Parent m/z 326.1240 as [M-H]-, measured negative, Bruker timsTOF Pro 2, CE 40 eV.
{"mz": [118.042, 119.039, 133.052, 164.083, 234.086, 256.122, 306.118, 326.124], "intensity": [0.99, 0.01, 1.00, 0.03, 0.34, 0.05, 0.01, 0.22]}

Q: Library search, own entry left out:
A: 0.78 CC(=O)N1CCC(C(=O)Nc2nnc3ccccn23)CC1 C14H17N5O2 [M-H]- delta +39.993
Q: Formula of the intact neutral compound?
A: C14H16F3N5O
Q: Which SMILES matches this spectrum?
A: O=C(Nc1nnc2ccccn12)C1CCN(CC(F)(F)F)CC1
